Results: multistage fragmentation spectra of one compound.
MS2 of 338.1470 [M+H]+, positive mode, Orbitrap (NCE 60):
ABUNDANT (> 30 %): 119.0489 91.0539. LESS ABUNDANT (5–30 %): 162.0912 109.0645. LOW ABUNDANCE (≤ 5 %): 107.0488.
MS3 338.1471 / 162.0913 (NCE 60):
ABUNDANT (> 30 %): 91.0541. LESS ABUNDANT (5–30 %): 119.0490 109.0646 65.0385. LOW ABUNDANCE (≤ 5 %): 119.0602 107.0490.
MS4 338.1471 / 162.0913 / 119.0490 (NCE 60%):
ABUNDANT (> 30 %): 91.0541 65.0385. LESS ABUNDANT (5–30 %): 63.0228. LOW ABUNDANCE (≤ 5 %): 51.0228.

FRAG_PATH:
C17H19F3N3O+, minus C7H7F3N2 gives C10H12NO+, minus C2H5N gives C8H7O+
1. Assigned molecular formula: C17H18F3N3O
2. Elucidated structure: Cc1ccccc1C(=O)NCCn1nc(C(F)(F)F)cc1C1CC1
